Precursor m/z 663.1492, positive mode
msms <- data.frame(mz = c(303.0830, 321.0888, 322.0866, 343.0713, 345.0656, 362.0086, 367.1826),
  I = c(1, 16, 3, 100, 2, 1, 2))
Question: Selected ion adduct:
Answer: [2M+Na]+
Question: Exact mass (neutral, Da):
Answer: 320.0806
Question: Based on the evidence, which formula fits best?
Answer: C13H15F3N2O2S
Question: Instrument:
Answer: Bruker timsTOF Pro 2
Question: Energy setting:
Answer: 20 eV
Question: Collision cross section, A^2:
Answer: 238.9
